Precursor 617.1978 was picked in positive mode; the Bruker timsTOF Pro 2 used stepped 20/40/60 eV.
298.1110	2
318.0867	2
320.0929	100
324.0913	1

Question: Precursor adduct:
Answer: [2M+Na]+
Question: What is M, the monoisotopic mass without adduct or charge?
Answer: 297.1035
Question: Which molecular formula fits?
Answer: C14H19NO4S
Question: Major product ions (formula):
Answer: 320.0929 C14H19NNaO4S+
